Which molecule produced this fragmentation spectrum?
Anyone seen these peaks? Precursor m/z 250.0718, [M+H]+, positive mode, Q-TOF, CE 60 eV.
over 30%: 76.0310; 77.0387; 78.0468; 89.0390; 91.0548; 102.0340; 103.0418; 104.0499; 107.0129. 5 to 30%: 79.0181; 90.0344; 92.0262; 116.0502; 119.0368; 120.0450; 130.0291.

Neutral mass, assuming [M+H]+: 250.0718 - 1.0073 = 249.0645 Da.
Against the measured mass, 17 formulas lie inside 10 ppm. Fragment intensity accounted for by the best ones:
C13H7N5O -2.2 ppm, 100%
C12H11NO5 +3.2 ppm, 100%
C10H8FN5O2 -6.7 ppm, 100%
C11H12N3O2P -8.8 ppm, 100%
C12H12ClN3O -9.5 ppm, 100%
The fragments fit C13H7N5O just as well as C12H11NO5, but the true formula is C12H11NO5 (+3.2 ppm, RDBE 8).
The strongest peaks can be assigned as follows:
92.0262 C6H4O+, loss of C6H8NO4
91.0548 C7H7+, loss of C5H5NO5
89.0390 C7H5+, loss of C5H7NO5
78.0468 C6H6+, loss of C6H6NO5
77.0387 C6H5+, loss of C6H7NO5; phenyl
76.0310 C6H4+, loss of C6H8NO5
The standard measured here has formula C12H11NO5 and structure COc1ccc(OC)c(-c2cc(C(=O)O)no2)c1.
